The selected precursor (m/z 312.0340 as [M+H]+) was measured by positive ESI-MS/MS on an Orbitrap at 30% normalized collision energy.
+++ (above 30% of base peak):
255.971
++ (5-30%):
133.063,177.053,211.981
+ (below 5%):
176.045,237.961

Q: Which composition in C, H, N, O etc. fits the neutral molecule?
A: C12H14BrN3O2
Q: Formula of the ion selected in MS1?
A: C12H15BrN3O2+
Q: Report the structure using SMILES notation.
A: Brc1cc2[nH]ncc2cc1NC(=O)OC(C)(C)C
